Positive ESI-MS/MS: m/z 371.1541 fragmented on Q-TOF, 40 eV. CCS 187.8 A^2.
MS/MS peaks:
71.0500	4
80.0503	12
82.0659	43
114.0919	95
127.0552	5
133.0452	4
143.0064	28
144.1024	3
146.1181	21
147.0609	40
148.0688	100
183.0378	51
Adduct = [M+H]+
Formula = C18H24ClFN2O3
Smiles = COCC1CC(OC)CN1C(=O)NC(c1ccc(F)c(Cl)c1)C1CC1
